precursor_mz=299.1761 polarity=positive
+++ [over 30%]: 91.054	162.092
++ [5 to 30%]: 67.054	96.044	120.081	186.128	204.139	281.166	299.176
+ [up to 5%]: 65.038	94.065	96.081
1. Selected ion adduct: [M+H]+
2. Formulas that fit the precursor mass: C11H22N8S (0.0 ppm), C13H25F3N2S (-0.8 ppm), C15H23FN2O3 (-1.5 ppm), C18H22N2O2 (+2.3 ppm), C17H27ClO2 (-3.8 ppm); 13 CHNOPSFCl formulas within 5 ppm
3. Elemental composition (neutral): C18H22N2O2
4. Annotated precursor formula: C18H23N2O2+
5. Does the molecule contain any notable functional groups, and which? alcohol; tertiary amine; benzene ring; pyridine; piperidine
6. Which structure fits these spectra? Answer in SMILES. O=c1ccccn1CC1(O)CCN(Cc2ccccc2)CC1
7. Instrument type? Orbitrap ID-X
8. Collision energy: stepped or merged NCE 20/30/60
